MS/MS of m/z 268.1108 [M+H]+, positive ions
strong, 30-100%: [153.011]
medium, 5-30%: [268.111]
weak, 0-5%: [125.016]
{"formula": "C14H18ClNO2", "fragments": "153.011 C8H6ClO+; 125.016 C7H6Cl+", "diagnostic_ions": "125.016 = chlorobenzyl", "rdbe": "6", "smiles": "Cc1c(Cl)cccc1C(=O)NC(C)C1CCOC1", "instrument": "Bruker timsTOF Pro 2", "collision_energy": "20 eV", "ccs": "159.4"}
